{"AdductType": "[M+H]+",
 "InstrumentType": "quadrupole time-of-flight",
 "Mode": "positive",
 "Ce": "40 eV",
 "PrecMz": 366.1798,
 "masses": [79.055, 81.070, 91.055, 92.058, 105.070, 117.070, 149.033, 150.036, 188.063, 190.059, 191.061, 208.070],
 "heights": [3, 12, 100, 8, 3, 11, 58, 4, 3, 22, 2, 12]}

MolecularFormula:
C19H22F3N3O
Double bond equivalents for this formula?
9
Annotation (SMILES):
CN(C(=O)Cn1ccc(C(F)(F)F)n1)C1CCC(c2ccccc2)CC1
